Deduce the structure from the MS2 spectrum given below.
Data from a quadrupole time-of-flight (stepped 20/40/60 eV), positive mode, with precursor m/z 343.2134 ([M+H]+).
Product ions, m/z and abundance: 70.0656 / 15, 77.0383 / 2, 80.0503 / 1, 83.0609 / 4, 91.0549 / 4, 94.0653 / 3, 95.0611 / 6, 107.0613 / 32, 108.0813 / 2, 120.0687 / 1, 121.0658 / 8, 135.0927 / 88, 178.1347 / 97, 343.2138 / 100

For [M+H]+ the neutral molecule weighs 343.2134 - 1.0073 = 342.2061.
Exam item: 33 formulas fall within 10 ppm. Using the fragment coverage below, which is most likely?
C12H26N10S -0.4 ppm, 100%
C19H26N4O2 +1.6 ppm, 100%
C15H22N10 +9.4 ppm, 100%
Tie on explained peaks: C19H26N4O2 vs C15H22N10. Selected C19H26N4O2 at +1.6 ppm, RDBE 9.
Fragment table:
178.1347 C10H16N3+, loss of C9H11NO2
135.0927 C8H11N2+, loss of C11H16N2O2
121.0658 C8H9O+, loss of C11H18N4O
107.0613 C6H7N2+, loss of C13H20N2O2
95.0611 C5H7N2+, loss of C14H20N2O2
91.0549 C7H7+, loss of C12H20N4O2; benzyl/tropylium
83.0609 C4H7N2+, loss of C15H20N2O2
70.0656 C4H8N+, loss of C15H19N3O2
Structural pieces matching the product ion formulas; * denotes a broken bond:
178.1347 *CN1CCC(c2cnn(C)c2)CC1
121.0658 *Cc1cccc(OC)c1
95.0611 *C(*)c1cnn(C)c1
91.0549 *Cc1cccc(*)c1
Solution: N-[(3-methoxyphenyl)methyl]-2-[4-(1-methyl-1H-pyrazol-4-yl)piperidin-1-yl]acetamide (C19H26N4O2), SMILES C(C(=O)NCc1cccc(OC)c1)N1CCC(c2cnn(C)c2)CC1.
